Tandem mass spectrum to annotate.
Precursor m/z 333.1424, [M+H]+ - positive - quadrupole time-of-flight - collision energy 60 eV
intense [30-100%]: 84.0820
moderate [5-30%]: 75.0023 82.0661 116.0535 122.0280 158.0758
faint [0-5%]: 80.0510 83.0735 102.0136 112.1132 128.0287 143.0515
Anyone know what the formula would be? C13H24N4O2S2. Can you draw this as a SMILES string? CCS(=O)(=O)N1CCC(Nc2nc(C(C)(C)C)ns2)CC1. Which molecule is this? N-(3-tert-butyl-1,2,4-thiadiazol-5-yl)-1-(ethanesulfonyl)piperidin-4-amine.
